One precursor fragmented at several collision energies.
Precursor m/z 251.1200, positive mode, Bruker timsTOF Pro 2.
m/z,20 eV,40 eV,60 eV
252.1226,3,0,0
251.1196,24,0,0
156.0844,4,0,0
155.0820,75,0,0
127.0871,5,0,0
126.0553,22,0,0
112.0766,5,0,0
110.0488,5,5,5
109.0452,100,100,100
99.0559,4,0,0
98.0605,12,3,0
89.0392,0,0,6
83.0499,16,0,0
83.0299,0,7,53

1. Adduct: [M+H]+
2. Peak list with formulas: 155.0820 C7H11N2O2+; 126.0553 C6H8NO2+; 109.0452 C7H6F+; 98.0605 C5H8NO+; 83.0499 C5H7O+
3. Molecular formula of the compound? C13H15FN2O2
4. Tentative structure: CC1NC(=O)N(Cc2ccccc2F)C(=O)C1C
